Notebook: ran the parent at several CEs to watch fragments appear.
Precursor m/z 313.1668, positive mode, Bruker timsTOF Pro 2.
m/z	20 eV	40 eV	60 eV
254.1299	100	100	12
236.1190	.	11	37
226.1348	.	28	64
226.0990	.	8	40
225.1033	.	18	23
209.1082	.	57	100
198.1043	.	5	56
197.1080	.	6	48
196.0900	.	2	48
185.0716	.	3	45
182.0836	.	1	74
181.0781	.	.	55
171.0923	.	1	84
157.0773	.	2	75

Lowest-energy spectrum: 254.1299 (C15H16N3O+) on top. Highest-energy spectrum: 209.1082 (C14H13N2+) on top.
Question: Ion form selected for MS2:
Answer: [M+H]+
Question: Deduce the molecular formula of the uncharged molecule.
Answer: C17H20N4O2
Question: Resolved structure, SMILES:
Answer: CC(=O)N1CCCC(c2nn(-c3ccccc3)cc2C(N)=O)C1
Question: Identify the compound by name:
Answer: 3-(1-acetylpiperidin-3-yl)-1-phenyl-1H-pyrazole-4-carboxamide
